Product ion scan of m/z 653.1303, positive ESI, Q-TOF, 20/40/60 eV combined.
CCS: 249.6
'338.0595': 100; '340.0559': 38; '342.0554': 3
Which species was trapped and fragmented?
[2M+Na]+
Q: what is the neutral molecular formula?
C14H18ClNO3S
